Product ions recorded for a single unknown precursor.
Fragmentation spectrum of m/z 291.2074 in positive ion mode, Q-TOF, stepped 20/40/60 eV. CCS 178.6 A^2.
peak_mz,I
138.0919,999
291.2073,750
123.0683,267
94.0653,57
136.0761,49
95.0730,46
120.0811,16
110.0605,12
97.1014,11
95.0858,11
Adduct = [M+H]+
Neutral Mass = 290.1994
Precursor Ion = C17H27N2O2+
Fragments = 138.0919 C8H12NO+; 136.0761 C8H10NO+; 123.0683 C7H9NO+; 95.0730 C6H9N+; 94.0653 C6H8N+
Formula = C17H26N2O2
Rdbe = 6
Groups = amide; pyridine
Smiles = CCc1nc(C)ccc1OCC(=O)NC1CCCCC1C
Name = 2-[(2-ethyl-6-methylpyridin-3-yl)oxy]-N-(2-methylcyclohexyl)acetamide
